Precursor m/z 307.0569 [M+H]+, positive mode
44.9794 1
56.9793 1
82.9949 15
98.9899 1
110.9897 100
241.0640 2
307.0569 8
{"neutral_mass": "306.0497", "candidate_formulas": "C14H14N2O2S2 (-0.2 ppm), C6H16ClFN6OS2 (-1.1 ppm), C11H18ClF3S2 (+1.9 ppm), C14H9ClF2N4 (+4.1 ppm); 38 CHNOPSFCl formulas within 5 ppm", "formula": "C14H14N2O2S2", "smiles": "O=C(c1cccs1)N1CCN(C(=O)c2cccs2)CC1", "instrument": "Orbitrap ID-X, MSn scans merged into one pseudo-MS2", "collision_energy": "merged NCE 20/30/40/60"}
